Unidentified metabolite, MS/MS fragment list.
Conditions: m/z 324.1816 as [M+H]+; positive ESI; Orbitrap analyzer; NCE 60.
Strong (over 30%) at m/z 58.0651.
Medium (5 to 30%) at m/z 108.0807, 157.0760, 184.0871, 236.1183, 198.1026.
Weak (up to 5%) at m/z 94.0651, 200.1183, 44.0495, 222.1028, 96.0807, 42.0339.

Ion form [M+H]+; neutral M computed as 324.1816 - 1.0073 = 323.1743.
Formula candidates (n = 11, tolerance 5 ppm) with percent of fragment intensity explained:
C18H21N5O -0.9 ppm, 100%
C10H25N7O3S +1.1 ppm, 93%
C13H21F4N5 +3.1 ppm, 80%
C15H22FN5O2 -4.4 ppm, 81%
Best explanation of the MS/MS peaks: C18H21N5O (-0.9 ppm, RDBE 11).
Assign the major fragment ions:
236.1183 C15H14N3+, loss of C3H8N2O
184.0871 C11H10N3+, loss of C7H12N2O
157.0760 C10H9N2+, loss of C8H13N3O
108.0807 C7H10N+, loss of C11H12N4O
58.0651 C3H8N+, loss of C15H14N4O
Interpreted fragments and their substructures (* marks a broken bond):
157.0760 *c1ccc(-c2ccccc2)nn1
Record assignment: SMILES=NC(=O)CN1CC2CN(c3ccc(-c4ccccc4)nn3)CC2C1; formula=C18H21N5O
